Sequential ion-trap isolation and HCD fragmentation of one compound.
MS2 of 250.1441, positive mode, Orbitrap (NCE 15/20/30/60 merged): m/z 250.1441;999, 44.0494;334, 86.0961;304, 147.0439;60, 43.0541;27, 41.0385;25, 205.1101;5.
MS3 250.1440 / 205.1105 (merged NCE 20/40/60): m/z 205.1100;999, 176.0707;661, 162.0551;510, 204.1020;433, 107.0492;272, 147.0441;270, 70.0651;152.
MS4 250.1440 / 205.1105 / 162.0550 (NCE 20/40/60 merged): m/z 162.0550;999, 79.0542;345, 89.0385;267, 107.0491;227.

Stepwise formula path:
C14H20NO3+, minus C2H5O gives C12H15NO2+, minus C3H7 gives C9H8NO2+
1. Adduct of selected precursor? [M+H]+
2. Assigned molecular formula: C14H19NO3
3. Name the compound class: Organoheterocyclic compounds > Benzopyrans > 1-benzopyrans
4. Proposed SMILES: CCCN1CCOC2c3cc(O)ccc3OCC21
